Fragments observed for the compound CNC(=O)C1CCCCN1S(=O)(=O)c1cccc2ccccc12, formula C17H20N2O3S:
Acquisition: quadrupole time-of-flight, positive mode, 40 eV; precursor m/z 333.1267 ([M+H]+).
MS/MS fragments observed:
strong (>30%): 127.055 [C10H7+]
medium (5-30%): 84.081 [C5H10N+] 191.017 [C10H7O2S+] 145.066 274.091 [C15H16NO2S+] 143.050 155.061
